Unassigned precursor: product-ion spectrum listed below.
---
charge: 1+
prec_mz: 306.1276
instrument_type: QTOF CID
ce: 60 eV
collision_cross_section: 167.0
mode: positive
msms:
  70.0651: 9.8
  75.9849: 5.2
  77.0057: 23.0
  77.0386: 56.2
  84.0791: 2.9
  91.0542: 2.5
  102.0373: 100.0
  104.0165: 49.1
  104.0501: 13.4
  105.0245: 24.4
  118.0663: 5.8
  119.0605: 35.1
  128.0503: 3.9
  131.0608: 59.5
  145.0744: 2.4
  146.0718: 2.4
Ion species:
[M+H]+
Formula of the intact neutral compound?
C15H19N3O2S
Compound:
3,3-dimethyl-4-[(3-phenyl-1,2,4-oxadiazol-5-yl)methyl]-1lambda4-thiomorpholin-1-one
Tentative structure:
CC1(C)CS(=O)CCN1Cc1nc(-c2ccccc2)no1
